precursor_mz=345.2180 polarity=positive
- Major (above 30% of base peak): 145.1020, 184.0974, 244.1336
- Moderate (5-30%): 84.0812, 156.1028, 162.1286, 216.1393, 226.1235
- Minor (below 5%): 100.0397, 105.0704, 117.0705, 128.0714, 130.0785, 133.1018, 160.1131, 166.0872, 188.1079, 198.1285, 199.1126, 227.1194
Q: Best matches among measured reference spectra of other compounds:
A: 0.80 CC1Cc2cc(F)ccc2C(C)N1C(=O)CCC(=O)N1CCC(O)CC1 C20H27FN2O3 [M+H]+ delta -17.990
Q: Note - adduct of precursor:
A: [M+H]+
Q: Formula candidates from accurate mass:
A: C17H29FN2O4 (-1.2 ppm), C20H28N2O3 (+2.1 ppm), C18H25FN6 (-5.1 ppm), C13H25FN8O2 (+6.6 ppm); 27 CHNOPSFCl formulas within 10 ppm
Q: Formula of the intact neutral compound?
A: C20H28N2O3
Q: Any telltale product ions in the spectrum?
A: 84.0812 = tetrahydropyridinium (piperidine type)
Q: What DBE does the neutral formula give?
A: 8
Q: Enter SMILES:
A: Cc1cc(C)c2c(c1)CN(C(=O)CCC(=O)N1CCC(O)CC1)CC2
Q: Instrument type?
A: Bruker timsTOF Pro 2
Q: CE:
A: 40 eV
Q: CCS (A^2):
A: 193.4
